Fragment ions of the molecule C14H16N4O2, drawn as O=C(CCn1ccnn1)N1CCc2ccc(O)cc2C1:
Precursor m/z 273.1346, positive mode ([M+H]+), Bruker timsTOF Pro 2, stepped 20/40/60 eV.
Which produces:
large (above 30% of base peak) at m/z 158.060 [C10H8NO+],176.071 [C10H10NO2+],204.102 [C12H14NO2+].
medium (5-30%) at m/z 77.039 [C6H5+],103.055 [C8H7+],105.070 [C8H9+],130.066 [C9H8N+],133.066 [C9H9O+],148.076 [C9H10NO+],161.048.
small (below 5%) at m/z 79.054 [C6H7+],273.135 [C14H17N4O2+].
CCS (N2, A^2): 167.4
